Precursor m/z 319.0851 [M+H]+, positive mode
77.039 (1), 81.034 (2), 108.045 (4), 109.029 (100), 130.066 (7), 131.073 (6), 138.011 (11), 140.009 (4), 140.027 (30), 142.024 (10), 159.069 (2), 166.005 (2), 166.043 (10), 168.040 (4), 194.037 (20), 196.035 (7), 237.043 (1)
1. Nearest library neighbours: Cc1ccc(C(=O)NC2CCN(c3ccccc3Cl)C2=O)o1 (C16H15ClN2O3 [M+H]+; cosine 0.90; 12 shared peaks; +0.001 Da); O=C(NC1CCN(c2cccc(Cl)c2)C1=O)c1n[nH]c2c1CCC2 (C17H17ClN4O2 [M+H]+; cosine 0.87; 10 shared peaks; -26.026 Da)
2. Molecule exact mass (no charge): 318.0771
3. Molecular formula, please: C16H15ClN2O3
4. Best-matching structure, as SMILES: c1ccc(Cl)c(N2CCC(NC(=O)c3occc3C)C2=O)c1
5. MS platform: Bruker timsTOF Pro 2
6. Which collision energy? 40 eV
7. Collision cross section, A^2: 170.7
